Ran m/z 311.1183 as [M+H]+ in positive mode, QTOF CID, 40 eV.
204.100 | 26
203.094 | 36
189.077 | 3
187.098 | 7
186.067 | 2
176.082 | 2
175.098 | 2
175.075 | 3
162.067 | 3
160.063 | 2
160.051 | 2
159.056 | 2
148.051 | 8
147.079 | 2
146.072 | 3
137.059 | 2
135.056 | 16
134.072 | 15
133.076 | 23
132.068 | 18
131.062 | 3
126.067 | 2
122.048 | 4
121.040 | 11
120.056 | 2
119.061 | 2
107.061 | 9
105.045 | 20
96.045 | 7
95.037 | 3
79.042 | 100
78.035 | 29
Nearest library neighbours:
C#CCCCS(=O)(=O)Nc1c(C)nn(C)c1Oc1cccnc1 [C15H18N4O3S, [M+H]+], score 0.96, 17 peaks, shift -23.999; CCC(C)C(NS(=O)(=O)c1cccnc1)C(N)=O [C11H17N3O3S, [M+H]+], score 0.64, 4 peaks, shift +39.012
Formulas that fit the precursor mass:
C13H18N4O3S (+3.4 ppm), C16H14F4N2 (+5.5 ppm), C15H19ClN2O3 (+8.4 ppm); 47 CHNOPSFCl formulas within 10 ppm
Formula:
C13H18N4O3S
Anyone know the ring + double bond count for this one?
7
Any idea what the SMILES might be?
CCCS(=O)(=O)Nc1c(C)nn(C)c1Oc1cccnc1
